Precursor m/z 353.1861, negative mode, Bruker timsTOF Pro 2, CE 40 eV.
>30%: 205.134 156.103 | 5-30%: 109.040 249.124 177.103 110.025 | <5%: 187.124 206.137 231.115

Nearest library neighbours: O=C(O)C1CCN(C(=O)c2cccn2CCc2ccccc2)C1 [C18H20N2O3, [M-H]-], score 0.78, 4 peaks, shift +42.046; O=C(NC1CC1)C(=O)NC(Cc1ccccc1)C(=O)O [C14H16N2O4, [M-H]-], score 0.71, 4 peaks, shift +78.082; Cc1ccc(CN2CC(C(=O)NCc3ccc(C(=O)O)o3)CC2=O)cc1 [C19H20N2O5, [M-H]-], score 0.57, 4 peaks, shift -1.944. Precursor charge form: [M-H]-. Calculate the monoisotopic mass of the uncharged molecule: 354.1943. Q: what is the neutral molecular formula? C21H26N2O3. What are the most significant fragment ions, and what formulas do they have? 249.124 C13H17N2O3-, 205.134 C12H17N2O-, 187.124 C12H15N2-, 177.103 C10H13N2O-, 156.103 C8H14NO2-, 109.040 C5H5N2O-. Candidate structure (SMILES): O=C(O)CCC1CCCN(C(=O)c2cccn2CCc2ccccc2)C1. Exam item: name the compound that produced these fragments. 3-{1-[1-(2-phenylethyl)-1H-pyrrole-2-carbonyl]piperidin-3-yl}propanoic acid.
